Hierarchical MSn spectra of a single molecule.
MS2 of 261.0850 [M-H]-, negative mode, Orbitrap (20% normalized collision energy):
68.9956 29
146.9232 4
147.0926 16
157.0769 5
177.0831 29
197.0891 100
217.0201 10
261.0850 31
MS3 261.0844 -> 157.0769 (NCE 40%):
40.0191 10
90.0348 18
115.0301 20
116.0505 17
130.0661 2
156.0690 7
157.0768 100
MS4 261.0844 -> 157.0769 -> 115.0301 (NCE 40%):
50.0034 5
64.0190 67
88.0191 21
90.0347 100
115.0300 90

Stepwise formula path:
C11H12F3N2O2- -(CH3F3O2)-> C10H9N2- -(C3H6)-> C7H3N2-
1. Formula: C11H13F3N2O2
2. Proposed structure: c12c(C(F)(F)F)nn(C(CC)C(=O)O)c1CCC2
